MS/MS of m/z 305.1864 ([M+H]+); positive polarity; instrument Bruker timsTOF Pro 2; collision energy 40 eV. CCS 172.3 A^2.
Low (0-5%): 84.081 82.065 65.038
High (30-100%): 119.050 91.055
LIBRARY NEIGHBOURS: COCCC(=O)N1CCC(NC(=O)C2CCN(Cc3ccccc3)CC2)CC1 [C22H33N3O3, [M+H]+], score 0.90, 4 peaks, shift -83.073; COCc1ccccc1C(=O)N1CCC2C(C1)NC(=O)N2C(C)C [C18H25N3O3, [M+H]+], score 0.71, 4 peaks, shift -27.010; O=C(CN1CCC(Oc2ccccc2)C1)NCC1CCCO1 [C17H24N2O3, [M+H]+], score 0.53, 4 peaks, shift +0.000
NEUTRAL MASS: 304.1787
FORMULA: C17H24N2O3
PRECURSOR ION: C17H25N2O3+
SMILES: COC(C)C(=O)N1CCC(NC(=O)c2ccccc2C)CC1
NAME: N-[1-(2-methoxypropanoyl)piperidin-4-yl]-2-methylbenzamide
